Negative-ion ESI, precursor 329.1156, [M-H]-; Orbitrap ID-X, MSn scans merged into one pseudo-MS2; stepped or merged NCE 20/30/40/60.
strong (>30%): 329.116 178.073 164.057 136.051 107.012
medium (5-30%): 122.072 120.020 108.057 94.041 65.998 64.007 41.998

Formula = C15H15FN6O2
Precursor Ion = C15H14FN6O2-
Groups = amide; benzene ring; pyrimidine; aryl fluoride
Smiles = CCn1nnc2c(=O)n(CC(=O)NCc3ccc(F)cc3)cnc21
